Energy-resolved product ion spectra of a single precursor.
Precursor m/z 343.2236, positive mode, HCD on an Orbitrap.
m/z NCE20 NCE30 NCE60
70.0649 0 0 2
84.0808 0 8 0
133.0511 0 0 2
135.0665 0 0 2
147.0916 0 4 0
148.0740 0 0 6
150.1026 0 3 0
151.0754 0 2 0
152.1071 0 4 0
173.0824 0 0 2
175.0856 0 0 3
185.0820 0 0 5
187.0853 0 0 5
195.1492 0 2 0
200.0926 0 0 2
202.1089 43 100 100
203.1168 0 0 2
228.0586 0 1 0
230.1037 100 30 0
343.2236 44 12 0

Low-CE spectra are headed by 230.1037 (C11H12N5O+); high-CE spectra are headed by 202.1089 (C10H12N5+).
{"adduct": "[M+H]+", "fragments": "230.1037 C11H12N5O+; 202.1089 C10H12N5+", "formula": "C18H26N6O", "smiles": "Cn1cnc2c(N3CCCC3C(=O)NCC3CCCCC3)ncnc21"}
